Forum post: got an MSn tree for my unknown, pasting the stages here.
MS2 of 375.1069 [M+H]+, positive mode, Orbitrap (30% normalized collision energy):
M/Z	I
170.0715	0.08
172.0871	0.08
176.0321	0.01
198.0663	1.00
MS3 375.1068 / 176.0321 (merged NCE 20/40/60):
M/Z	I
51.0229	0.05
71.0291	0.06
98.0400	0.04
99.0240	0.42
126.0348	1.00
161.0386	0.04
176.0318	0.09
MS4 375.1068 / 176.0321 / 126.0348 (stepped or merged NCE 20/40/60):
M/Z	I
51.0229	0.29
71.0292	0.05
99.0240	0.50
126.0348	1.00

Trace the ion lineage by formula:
C18H14F3N4O2+, minus C11H9N3O gives C7H5F3NO+, minus CF2 gives C6H5FNO+
Determine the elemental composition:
C18H13F3N4O2
Canonical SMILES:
O=C(Nc1ccc(OC(F)F)cc1F)c1cccc(Nc2ncccn2)c1
